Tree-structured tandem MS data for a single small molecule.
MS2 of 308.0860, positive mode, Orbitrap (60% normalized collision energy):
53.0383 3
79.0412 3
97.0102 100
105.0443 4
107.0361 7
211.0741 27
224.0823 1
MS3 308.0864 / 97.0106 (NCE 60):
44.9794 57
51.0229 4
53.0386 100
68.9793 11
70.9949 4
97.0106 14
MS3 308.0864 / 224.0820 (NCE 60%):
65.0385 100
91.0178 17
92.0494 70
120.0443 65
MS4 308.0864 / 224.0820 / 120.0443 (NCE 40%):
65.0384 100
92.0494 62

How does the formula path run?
C17H14N3OS+, minus C12H9N3O gives C5H5S+
C17H14N3OS+, minus C4H4S gives C13H10N3O+, minus C6H4N2 gives C7H6NO+
adduct	[M+H]+
formula	C17H13N3OS
smiles	c1cncc(-c2nc3cc(NCc4cccs4)ccc3o2)c1
